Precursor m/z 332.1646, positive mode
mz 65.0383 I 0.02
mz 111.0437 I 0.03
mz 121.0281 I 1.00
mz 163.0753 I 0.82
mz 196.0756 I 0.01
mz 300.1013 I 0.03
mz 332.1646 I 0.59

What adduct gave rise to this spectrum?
[M+H]+
Write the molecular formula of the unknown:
C22H21NO2
Precursor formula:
C22H22NO2+
MS2 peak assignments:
163.0753 C10H11O2+; 121.0281 C7H5O2+
Functional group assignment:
amide; benzene ring
Write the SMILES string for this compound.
CCCOc1ccc(C(=O)Nc2ccc3c4c(cccc24)CC3)cc1
MS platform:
Orbitrap ID-X
Collision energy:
merged NCE 20/30/60
